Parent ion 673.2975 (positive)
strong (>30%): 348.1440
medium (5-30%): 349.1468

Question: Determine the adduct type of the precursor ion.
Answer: [2M+Na]+
Question: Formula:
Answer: C17H19N5O2
Question: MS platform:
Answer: Bruker timsTOF Pro 2
Question: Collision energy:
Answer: 20 eV
Question: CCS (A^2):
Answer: 250.3
